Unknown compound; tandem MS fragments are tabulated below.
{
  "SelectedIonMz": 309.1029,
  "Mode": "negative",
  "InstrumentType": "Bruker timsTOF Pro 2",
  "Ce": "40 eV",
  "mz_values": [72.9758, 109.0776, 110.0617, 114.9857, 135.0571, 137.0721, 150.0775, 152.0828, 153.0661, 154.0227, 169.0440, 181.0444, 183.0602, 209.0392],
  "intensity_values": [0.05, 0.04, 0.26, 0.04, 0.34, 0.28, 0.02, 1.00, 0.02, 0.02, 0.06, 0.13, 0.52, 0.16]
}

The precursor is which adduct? [M-H]-
Monoisotopic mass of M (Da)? 310.1100
State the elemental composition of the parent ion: C13H17N4O3S-
Top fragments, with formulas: 183.0602 C8H11N2OS-; 137.0721 C7H9N2O-; 135.0571 C7H7N2O-
The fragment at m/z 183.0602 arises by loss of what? C5H6N2O2
Formula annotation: C13H18N4O3S
Identify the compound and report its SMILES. C=CCNC(=O)NC(=O)CSc1nc(O)cc(CCC)n1
